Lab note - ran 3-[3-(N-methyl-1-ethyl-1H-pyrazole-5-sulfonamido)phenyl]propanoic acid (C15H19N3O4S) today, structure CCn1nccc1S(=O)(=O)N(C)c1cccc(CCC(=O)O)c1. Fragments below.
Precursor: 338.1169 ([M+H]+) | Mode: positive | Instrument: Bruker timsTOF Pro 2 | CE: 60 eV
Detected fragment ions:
91.055:16[C7H7+] 104.063:11[C8H8+] 114.997:20[C3H3N2OS+] 118.066:33[C8H8N+] 119.073:42[C8H9N+] 132.082:54[C9H10N+] 134.097:100[C9H12N+] 160.076:89[C10H10NO+]
